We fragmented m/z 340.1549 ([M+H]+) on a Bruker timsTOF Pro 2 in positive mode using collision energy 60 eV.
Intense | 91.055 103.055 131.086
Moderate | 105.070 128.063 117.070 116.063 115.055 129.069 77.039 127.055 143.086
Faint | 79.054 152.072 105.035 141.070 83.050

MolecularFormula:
C20H21NO4
Structure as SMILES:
C1(C(=O)Nc2cccc3c2OCCO3)(c2ccccc2)CCOCC1
